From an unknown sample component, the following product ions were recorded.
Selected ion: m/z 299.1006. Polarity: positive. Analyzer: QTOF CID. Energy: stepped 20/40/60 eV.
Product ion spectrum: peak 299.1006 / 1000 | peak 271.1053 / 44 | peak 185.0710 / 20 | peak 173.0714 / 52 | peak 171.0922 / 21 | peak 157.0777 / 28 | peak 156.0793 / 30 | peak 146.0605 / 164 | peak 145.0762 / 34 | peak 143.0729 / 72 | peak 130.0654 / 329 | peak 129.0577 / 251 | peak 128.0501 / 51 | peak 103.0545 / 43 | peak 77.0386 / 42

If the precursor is [M+H]+, then M = 299.1006 - 1.0073 = 298.0933 Da.
Taking C14H13F3N2O2 from the 45 candidates at 10 ppm (+1.4 ppm error, RDBE 8).
Fragment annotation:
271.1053 C13H14F3N2O+, loss of carbon monoxide (CO)
173.0714 C10H9N2O+, loss of C4H5F3O
145.0762 C9H9N2+, loss of C5H5F3O2
130.0654 C9H8N+, loss of C5H6F3NO2
129.0577 C9H7N+, loss of C5H7F3NO2
77.0386 C6H5+, loss of C8H9F3N2O2; phenyl
The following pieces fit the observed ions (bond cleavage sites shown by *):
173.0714 *NC(=O)c1ccnc2ccccc12
130.0654 *c1ccnc2ccccc12
129.0577 *c1ccnc2ccccc12
Result: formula C14H13F3N2O2, SMILES c1ccc2nccc(C(=O)NCCC(O)C(F)(F)F)c2c1
Some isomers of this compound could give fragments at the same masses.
